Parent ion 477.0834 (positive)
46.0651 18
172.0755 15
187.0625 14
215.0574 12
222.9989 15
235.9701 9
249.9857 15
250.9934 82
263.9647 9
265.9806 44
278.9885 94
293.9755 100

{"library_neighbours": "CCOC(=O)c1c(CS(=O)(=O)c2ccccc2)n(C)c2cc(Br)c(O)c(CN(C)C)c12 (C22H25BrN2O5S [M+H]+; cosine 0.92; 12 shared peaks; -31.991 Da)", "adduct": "[M+H]+", "formula": "C22H25BrN2O3S", "fragments": "293.9755 C12H9BrNO3+; 265.9806 C11H9BrNO2+; 263.9647 C11H7BrNO2+; 249.9857 C11H9BrNO+; 46.0651 C2H8N+", "class": "Indolecarboxylic acids and derivatives", "name": "Arbidol", "smiles": "CCOC(=O)c1c(CSc2ccccc2)n(C)c2cc(Br)c(O)c(CN(C)C)c12", "instrument": "Orbitrap ID-X", "collision_energy": "60% (normalized)"}
